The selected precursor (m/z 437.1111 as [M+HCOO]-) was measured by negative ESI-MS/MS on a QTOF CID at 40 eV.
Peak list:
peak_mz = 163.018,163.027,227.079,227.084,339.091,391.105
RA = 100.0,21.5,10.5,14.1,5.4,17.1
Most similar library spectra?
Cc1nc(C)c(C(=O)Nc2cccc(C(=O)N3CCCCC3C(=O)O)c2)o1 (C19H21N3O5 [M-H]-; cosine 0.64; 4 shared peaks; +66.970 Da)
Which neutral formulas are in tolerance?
C13H30ClN2O3PS2 (+1.3 ppm), C23H15F3N2O (-1.9 ppm), C20H16F4N2O2 (-4.8 ppm), C16H26FN2O2PS2 (-7.2 ppm), C11H26Cl2N6O3S (-9.0 ppm); 168 CHNOPSFCl formulas within 10 ppm
Identify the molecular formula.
C20H16F4N2O2
Connectivity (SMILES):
Cc1ccc(-c2nc(CCNC(=O)c3ccc(C(F)(F)F)c(F)c3)co2)cc1
What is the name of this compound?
3-fluoro-N-{2-[2-(4-methylphenyl)-1,3-oxazol-4-yl]ethyl}-4-(trifluoromethyl)benzamide
